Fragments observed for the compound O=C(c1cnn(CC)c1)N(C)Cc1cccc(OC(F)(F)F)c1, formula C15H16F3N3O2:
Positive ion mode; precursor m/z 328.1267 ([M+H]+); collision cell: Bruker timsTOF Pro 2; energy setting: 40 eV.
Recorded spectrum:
> 30 %:
175.037 [C8H6F3O+]
5–30 %:
95.024 [C4H3N2O+], 109.045, 123.056 [C6H7N2O+], 137.017, 226.048
≤ 5 %:
83.030, 108.056 [C5H6N3+], 136.087 [C7H10N3+], 165.013, 198.054
CCS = 172.4
